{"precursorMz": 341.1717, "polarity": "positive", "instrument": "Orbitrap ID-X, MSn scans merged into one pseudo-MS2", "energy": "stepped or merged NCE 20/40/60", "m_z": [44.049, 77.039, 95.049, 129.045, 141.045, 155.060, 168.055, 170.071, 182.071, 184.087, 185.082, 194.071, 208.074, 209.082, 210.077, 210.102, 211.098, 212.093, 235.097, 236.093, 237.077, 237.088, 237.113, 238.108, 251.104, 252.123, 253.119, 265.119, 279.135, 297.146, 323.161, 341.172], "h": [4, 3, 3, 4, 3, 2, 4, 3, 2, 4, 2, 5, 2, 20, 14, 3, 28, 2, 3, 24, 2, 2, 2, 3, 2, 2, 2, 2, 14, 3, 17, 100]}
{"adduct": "[M+H]+", "precursor_ion": "C17H21N6O2+", "neutral_losses": "H2O (water) to 323.161", "diagnostic_ions": "77.039 = phenyl", "formula": "C17H20N6O2", "rdbe": "11", "smiles": "OCCNc1nc(N2CCOCC2)c2cnn(-c3ccccc3)c2n1"}
